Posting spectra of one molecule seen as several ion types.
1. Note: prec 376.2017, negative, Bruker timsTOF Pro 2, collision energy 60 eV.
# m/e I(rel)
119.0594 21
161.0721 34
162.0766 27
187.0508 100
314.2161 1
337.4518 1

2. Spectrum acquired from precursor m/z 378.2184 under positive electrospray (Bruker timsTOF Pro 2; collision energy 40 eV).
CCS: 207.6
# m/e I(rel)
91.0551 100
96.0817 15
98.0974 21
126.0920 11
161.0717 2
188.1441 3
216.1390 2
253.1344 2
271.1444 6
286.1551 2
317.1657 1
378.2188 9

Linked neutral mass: 377.2090 from 376.2017 as [M-H]-; 377.2111 from 378.2184 as [M+H]+
Formula	C23H27N3O2
Fragments	from the [M-H]- precursor, 187.0508 C10H7N2O2-; 161.0721 C9H9N2O-; 119.0594 C7H7N2-
Name	1-benzyl-4-methyl-N-(2-oxo-1,2,3,4-tetrahydroquinolin-7-yl)piperidine-4-carboxamide
Smiles	CC1(C(=O)Nc2ccc3c(c2)NC(=O)CC3)CCN(Cc2ccccc2)CC1
